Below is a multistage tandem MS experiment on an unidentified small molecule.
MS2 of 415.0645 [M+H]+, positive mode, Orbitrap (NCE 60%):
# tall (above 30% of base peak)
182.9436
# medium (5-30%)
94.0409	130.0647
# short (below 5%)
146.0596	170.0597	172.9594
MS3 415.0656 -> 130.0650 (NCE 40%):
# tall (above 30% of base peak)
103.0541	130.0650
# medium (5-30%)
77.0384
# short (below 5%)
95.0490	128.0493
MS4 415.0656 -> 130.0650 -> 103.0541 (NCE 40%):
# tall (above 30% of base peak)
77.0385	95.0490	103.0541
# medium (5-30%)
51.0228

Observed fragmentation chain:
C20H20BrN2O3+ -(C11H12BrNO3)-> C9H8N+ -(CHN)-> C8H7+
FORMULA	C20H19BrN2O3
CLASS	Benzenoids > Benzene and substituted derivatives
SMILES	c1ccc(Br)c(C(=O)NC(Cc2c[nH]c3ccccc23)C(=O)OCC)c1
